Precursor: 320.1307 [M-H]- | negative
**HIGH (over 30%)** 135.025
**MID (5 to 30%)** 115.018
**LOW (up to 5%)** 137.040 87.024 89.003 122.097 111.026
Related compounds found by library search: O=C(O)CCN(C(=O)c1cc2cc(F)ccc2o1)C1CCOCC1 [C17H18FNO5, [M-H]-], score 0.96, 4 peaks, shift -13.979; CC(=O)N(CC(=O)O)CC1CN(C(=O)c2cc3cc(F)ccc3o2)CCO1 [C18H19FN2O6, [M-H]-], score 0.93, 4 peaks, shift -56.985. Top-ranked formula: C17H20FNO4. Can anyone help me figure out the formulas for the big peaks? 135.025 C8H4FO-, 115.018 C8H3O-. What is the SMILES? O=C(O)C(CNCc1cc2cc(F)ccc2o1)C1CCOCC1. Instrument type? Bruker timsTOF Pro 2. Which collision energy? 60 eV. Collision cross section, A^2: 181.8.
